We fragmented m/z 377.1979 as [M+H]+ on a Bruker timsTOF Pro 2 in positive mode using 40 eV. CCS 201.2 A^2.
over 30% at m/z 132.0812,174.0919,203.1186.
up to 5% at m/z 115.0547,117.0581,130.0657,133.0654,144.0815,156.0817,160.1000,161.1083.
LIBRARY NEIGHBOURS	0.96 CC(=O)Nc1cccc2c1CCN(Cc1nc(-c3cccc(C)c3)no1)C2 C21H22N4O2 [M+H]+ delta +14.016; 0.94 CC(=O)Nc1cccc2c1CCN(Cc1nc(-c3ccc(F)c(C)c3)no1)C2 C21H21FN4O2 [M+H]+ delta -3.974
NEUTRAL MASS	376.1899
CANDIDATE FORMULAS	C22H24N4O2 (+1.9 ppm), C14H25F5N4O2 (+2.3 ppm), C12H22F2N10O2 (+2.9 ppm), C18H20N10 (+9.0 ppm); 70 CHNOPSFCl formulas within 10 ppm
FORMULA	C22H24N4O2
FRAGMENTS	203.1186 C12H15N2O+; 174.0919 C11H12NO+; 161.1083 C10H13N2+; 144.0815 C10H10N+; 132.0812 C9H10N+
SMILES	CCc1ccc(-c2noc(CN3CCc4c(cccc4NC(C)=O)C3)n2)cc1
